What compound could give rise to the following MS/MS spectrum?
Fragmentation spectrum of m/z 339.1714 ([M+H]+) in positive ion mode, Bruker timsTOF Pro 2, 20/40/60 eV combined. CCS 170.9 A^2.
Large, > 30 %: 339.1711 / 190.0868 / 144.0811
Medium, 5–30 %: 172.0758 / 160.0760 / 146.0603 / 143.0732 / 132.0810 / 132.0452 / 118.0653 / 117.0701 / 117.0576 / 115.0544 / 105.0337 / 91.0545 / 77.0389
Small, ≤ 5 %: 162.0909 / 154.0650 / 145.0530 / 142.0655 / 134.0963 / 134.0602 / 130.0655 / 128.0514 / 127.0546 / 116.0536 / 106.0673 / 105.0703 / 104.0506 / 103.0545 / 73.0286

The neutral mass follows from [M+H]+ as 339.1714 - 1.0073 = 338.1641 Da.
The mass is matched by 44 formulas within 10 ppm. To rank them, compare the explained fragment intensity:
C14H23N6O2P +6.2 ppm, 95%
C13H19FN8O2 +7.8 ppm, 95%
C15H23ClN6O +5.7 ppm, 94%
C20H22N2O3 +3.2 ppm, 93%
Candidate C20H22N2O3 preferred (+3.2 ppm, RDBE 11); candidates such as C14H23N6O2P achieve the same coverage only with more heteroatom kinds.
The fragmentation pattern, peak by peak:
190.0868 C11H12NO2+, loss of C9H11NO
160.0760 C10H10NO+, loss of C10H13NO2
144.0811 C10H10N+, loss of C10H13NO3
132.0810 C9H10N+, loss of C11H13NO3
105.0337 C7H5O+, loss of C13H18N2O2; benzoyl
Which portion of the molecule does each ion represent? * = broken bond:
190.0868 *C(=O)c1ccccc1N1CCOCC1
160.0760 *c1ccccc1N1CCOCC1
Best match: 4-[2-(morpholin-4-yl)benzoyl]-2,3,4,5-tetrahydro-1,4-benzoxazepine (C20H22N2O3), SMILES O=C(c1ccccc1N1CCOCC1)N1CCOc2ccccc2C1
